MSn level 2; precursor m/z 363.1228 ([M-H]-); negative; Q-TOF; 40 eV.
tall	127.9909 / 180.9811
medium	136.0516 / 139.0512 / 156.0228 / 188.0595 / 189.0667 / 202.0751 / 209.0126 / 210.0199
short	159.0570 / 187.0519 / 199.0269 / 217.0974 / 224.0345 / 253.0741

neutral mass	364.1302
formula	C17H21ClN4O3
smiles	C(NC(=O)c1cnc(OCC)c(Cl)c1)(c1nc(C2CC2)no1)C(C)C
name	5-chloro-N-[1-(3-cyclopropyl-1,2,4-oxadiazol-5-yl)-2-methylpropyl]-6-ethoxypyridine-3-carboxamide
